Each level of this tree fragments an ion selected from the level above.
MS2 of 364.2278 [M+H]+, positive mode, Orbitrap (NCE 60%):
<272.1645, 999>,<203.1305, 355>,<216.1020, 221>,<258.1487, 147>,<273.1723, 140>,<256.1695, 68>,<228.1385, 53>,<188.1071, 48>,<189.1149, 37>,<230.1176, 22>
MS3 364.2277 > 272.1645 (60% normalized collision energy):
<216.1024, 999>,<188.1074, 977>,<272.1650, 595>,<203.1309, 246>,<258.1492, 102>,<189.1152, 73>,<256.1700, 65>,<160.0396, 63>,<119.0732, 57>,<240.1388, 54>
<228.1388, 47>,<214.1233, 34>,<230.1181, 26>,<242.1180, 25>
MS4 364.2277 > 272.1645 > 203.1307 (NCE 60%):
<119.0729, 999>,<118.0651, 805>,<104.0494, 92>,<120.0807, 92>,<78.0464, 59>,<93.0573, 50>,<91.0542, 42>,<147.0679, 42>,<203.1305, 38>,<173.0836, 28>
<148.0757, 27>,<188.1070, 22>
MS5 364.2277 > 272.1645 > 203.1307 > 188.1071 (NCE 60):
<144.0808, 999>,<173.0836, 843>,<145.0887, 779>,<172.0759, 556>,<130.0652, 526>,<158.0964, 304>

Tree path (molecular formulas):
C24H30NO2+ -(C7H8)-> C17H22NO2+ -(C4H5O)-> C13H17NO+ -(CH3)-> C12H14NO+
{"formula": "C24H29NO2", "class": "Benzoquinolines", "smiles": "CC1(C)CC(=O)C2=C(C1)NC1=C(C(=O)CC(C)(C)C1)C2Cc1ccccc1", "name": "9-Benzyl-3,3,6,6-tetramethyl-3,4,6,7,9,10-hexahydro-1,8(2H,5H)-acridinedione"}
